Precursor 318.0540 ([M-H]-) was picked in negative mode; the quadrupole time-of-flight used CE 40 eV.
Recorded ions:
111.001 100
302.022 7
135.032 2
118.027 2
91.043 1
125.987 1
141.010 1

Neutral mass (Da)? 319.0611. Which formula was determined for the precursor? C16H13ClNO4-. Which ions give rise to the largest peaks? 302.022 C15H9ClNO4-, 111.001 C6H4Cl-. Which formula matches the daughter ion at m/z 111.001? C6H4Cl-. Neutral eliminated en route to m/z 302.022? CH4. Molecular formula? C16H14ClNO4. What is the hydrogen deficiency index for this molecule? 10. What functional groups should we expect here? ester, amide, methoxy, benzene ring, aryl chloride. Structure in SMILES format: COC(=O)c1ccc(NC(=O)c2cc(Cl)ccc2OC)cc1.
